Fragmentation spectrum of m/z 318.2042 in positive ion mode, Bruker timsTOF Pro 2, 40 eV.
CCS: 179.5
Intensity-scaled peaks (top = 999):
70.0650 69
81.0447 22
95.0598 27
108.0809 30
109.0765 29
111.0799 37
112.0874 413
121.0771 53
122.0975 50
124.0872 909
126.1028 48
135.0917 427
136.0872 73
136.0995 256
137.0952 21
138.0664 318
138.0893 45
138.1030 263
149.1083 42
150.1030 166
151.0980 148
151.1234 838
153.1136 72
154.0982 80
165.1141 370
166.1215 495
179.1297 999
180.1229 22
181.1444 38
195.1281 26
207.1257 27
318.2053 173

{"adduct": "[M+H]+", "precursor_ion": "C15H24N7O+", "fragments": "179.1297 C9H15N4+; 165.1141 C8H13N4+; 135.0917 C8H11N2+; 124.0872 C6H10N3+; 112.0874 C5H10N3+", "formula": "C15H23N7O", "groups": "amide, tertiary amine, pyrazole", "smiles": "Cc1cc(NC(=O)CN2CCn3c(nnc3C(C)C)C2)n(C)n1", "name": "N-(1,3-dimethyl-1H-pyrazol-5-yl)-2-[3-(propan-2-yl)-5H,6H,7H,8H-[1,2,4]triazolo[4,3-a]pyrazin-7-yl]acetamide"}
